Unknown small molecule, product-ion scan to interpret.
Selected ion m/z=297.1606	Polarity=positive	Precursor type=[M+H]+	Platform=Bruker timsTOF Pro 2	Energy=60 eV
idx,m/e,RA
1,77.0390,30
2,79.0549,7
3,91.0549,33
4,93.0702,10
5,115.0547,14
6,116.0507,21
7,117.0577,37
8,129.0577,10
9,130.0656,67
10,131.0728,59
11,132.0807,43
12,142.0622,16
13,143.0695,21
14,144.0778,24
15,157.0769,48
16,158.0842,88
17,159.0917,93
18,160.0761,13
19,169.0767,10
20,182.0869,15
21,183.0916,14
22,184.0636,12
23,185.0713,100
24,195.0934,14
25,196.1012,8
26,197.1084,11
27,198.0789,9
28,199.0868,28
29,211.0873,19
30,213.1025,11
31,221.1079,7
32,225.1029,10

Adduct [M+H]+ -> M = 297.1606 - 1.0073 = 296.1533 Da
Accurate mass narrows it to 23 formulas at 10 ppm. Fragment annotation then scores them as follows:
C9H22FN6O2P +2.5 ppm, 86%
C18H20N2O2 +2.9 ppm, 92%
C8H18F2N8O2 +4.2 ppm, 91%
C13H21ClN6 +5.7 ppm, 83%
C11H17FN8O +8.1 ppm, 79%
Coverage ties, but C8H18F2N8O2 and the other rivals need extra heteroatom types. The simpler C18H20N2O2 is right (+2.9 ppm; RDBE 10).
The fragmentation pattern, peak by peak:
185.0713 C11H9N2O+, loss of C7H12O
159.0917 C10H11N2+, loss of C8H10O2
158.0842 C10H10N2+, loss of C8H11O2
157.0769 C10H9N2+, loss of C8H12O2
130.0656 C9H8N+, loss of C9H13NO2
Cleavage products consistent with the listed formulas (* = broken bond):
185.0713 *C(=O)Nc1cc2ccccc2nc1C
159.0917 *Nc1cc2ccccc2nc1C
158.0842 *Nc1cc2ccccc2nc1C
157.0769 *Nc1cc2ccccc2nc1C
The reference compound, Cc1nc2ccccc2cc1NC(=O)C1(C)CC2CCC1O2, has the formula C18H20N2O2.
Stereochemistry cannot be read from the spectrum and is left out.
